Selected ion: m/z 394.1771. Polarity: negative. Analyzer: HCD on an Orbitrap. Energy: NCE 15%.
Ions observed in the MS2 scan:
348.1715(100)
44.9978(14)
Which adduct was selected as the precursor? [M+HCOO]-
Monoisotopic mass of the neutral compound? 349.1790
Formula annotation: C21H23N3O2
Unsaturation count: 12
SMILES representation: O=C1Cc2cc(CNC(=O)NC3CCCCc4ccccc43)ccc2N1
